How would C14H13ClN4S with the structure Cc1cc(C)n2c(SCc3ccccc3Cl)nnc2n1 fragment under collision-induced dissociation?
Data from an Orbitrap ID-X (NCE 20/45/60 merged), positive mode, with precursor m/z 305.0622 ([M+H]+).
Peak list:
-----
44.979: 0.219 "CHS+"
81.033: 0.049
89.038: 0.054 "C7H5+"
125.015: 0.993 "C7H6Cl+"
134.071: 0.106
156.987: 0.276 "C7H6ClS+"
180.047: 0.148 "C7H8N4S+"
269.085: 0.033 "C14H13N4S+"
305.062: 1.000 "C14H14ClN4S+"
-----
